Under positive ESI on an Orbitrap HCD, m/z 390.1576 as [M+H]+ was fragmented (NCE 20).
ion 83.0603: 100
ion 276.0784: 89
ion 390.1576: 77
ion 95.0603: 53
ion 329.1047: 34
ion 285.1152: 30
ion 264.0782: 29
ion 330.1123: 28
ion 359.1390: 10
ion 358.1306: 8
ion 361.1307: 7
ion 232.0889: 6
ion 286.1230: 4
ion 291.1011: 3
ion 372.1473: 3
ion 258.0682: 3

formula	C18H20FN5O4
fragments	329.1047 C16H14FN4O3+; 285.1152 C15H14FN4O+; 276.0784 C13H11FN3O3+; 95.0603 C5H7N2+; 83.0603 C4H7N2+
class	Naphthyridines
smiles	CON=C1CN(c2nc3c(cc2F)c(=O)c(C(=O)O)cn3C2CC2)CC1CN
name	Gemifloxacin
